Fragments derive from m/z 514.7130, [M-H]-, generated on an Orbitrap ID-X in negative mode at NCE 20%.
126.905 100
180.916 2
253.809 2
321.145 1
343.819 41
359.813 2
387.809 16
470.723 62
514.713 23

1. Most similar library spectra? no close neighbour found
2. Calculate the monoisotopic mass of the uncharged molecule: 515.7216
3. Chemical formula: C7H3I3O3
4. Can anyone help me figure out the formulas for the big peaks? 470.723 C6H2I3O-, 343.819 C6H2I2O-, 126.905 I-
5. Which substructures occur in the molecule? carboxylic acid; phenol; benzene ring
6. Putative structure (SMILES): O=C(O)c1c(I)cc(I)c(O)c1I
7. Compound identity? 3-Hydroxy-2,4,6-triiodobenzoic acid
